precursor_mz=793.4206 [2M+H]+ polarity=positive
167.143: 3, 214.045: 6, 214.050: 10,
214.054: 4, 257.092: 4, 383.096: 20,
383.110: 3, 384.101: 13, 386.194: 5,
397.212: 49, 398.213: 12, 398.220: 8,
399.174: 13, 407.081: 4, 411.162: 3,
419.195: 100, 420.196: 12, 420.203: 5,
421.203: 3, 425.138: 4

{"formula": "C23H28N2O4", "rdbe": "11", "smiles": "C1CCCCC12C(NC(=O)c1cccc(NC(=O)c3ccco3)c1)CC2OCC", "instrument": "Bruker timsTOF Pro 2", "collision_energy": "stepped 20/40/60 eV", "ccs": "281.6"}
